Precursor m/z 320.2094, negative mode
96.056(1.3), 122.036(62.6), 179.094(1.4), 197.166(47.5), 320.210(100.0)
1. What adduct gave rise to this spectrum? [M-H]-
2. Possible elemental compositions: C16H27N5O2 (+0.6 ppm), C13H28FN5O3 (-2.9 ppm), C13H31N5O2S (-9.9 ppm); 10 CHNOPSFCl formulas within 10 ppm
3. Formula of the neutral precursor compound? C16H27N5O2
4. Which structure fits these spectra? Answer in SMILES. CC(C)(C)C(=O)N1CC(C)N(C(=O)Cc2cnnn2C)C(C)C1
5. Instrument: Bruker timsTOF Pro 2
6. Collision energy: 20 eV
7. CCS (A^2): 185.8
